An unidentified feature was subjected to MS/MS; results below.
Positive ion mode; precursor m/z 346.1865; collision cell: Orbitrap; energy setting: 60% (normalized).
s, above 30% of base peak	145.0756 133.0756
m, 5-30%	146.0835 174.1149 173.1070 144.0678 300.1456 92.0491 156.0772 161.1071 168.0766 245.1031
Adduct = [M+H]+
Formula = C17H23N5O3
Smiles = c1(NCc2ccnc(N3CCCC(O)C3)c2)nc(OC)cc(OC)n1
